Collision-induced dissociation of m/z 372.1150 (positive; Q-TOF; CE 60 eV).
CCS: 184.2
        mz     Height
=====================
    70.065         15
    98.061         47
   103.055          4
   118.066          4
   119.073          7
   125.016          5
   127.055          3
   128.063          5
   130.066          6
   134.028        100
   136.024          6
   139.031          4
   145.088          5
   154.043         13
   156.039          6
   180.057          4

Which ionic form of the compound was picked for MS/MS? [M+H]+
From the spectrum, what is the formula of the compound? C16H22ClN3O3S
Identify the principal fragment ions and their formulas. 145.088 C10H11N+; 134.028 C4H8NO2S+; 130.066 C9H8N+; 128.063 C10H8+; 125.016 C7H6Cl+; 119.073 C8H9N+; 98.061 C5H8NO+; 70.065 C4H8N+
What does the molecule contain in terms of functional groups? amide; secondary amine; sulfonamide; benzene ring; piperazine; aryl chloride
Structure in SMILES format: O=C(CCN1CCCS1(=O)=O)N1CCNCC1c1cccc(Cl)c1
